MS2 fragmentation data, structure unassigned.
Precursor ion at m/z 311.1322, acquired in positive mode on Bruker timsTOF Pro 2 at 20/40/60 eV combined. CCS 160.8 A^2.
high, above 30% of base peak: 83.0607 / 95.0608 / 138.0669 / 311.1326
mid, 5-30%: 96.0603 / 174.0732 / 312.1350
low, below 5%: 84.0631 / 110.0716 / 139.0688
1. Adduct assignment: [M+H]+
2. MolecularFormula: C14H16F2N4O2
3. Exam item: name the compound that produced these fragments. 1-[2-(3,4-difluorophenoxy)ethyl]-3-[(1-methyl-1H-pyrazol-4-yl)methyl]urea
4. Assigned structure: Cn1cc(CNC(=O)NCCOc2ccc(F)c(F)c2)cn1
